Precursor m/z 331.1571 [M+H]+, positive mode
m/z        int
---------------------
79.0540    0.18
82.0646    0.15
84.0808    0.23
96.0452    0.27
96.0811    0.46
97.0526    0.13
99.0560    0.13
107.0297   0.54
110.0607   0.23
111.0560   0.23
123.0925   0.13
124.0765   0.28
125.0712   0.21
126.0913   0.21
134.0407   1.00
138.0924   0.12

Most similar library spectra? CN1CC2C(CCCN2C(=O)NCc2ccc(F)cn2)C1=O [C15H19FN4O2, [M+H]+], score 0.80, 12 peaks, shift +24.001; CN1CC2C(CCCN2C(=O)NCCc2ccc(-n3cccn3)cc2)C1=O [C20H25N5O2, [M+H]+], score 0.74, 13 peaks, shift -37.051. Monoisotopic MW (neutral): 330.1492. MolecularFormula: C17H19FN4O2. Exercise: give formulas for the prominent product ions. 134.0407 C8H5FN+; 126.0913 C7H12NO+; 125.0712 C6H9N2O+; 107.0297 C7H4F+; 96.0811 C6H10N+; 84.0808 C5H10N+; 82.0646 C5H8N+; 79.0540 C6H7+. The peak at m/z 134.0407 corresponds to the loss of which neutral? C9H15N3O2. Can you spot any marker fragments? 84.0808 = tetrahydropyridinium (piperidine type). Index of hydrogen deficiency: 10. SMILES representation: CN1CC2C(CCCN2C(=O)NCc2ccc(C#N)c(F)c2)C1=O. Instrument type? Bruker timsTOF Pro 2. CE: 60 eV. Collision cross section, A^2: 183.9.
